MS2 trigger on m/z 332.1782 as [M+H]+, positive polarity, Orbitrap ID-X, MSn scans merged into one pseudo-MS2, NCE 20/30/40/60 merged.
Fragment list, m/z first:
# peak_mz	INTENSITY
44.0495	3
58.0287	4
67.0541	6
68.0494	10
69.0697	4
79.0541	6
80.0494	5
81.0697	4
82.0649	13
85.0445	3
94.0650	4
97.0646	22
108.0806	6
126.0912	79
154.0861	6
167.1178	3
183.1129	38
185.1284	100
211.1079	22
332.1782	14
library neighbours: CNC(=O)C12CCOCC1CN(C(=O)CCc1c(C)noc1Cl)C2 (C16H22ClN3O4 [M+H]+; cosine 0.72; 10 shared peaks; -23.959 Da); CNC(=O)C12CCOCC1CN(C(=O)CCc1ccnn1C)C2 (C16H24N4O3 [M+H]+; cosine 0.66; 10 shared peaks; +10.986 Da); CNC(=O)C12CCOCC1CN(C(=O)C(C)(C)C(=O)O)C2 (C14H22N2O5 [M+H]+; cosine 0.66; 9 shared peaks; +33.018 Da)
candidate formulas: C15H23F2N3O3 (+0.5 ppm), C16H27FNO3P (-1.0 ppm), C11H22FN9S (+1.9 ppm), C18H25N3OS (-2.7 ppm), C10H27ClFN7S (-3.6 ppm); 18 CHNOPSFCl formulas within 5 ppm
formula: C15H23F2N3O3
groups: amide; urea; pyrrolidine
smiles: CNC(=O)C12CCOCC1CN(C(=O)NC1CCC(F)(F)C1)C2
name: rac-(3aR,7aR)-N2-(3,3-difluorocyclopentyl)-N7a-methyl-octahydropyrano[3,4-c]pyrrole-2,7a-dicarboxamide
